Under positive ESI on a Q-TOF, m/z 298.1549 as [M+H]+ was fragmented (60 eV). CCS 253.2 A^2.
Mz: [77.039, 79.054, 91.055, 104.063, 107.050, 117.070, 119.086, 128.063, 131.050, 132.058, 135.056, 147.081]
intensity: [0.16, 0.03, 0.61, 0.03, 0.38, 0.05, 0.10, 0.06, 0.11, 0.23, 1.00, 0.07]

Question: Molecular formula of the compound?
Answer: C17H19N3O2
Question: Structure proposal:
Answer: O=C(NC1CCCOc2ccccc21)c1cc2n(n1)CCC2
